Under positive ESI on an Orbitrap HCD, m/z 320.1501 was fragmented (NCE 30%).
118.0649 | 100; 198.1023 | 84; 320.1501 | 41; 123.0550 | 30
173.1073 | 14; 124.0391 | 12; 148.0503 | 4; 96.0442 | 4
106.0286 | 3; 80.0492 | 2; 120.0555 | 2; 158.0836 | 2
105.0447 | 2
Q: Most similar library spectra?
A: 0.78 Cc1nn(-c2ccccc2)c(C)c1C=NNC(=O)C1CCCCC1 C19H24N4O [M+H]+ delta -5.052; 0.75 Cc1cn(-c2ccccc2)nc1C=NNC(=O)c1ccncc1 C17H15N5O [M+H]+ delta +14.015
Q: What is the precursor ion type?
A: [M+H]+
Q: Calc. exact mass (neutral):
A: 319.1433
Q: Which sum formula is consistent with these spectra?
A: C18H17N5O
Q: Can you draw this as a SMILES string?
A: Cc1nn(-c2ccccc2)c(C)c1C=NNC(=O)c1ccccn1
Q: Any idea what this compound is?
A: N'-[(E)-(3,5-dimethyl-1-phenyl-1H-pyrazol-4-yl)methylidene]pyridine-2-carbohydrazide
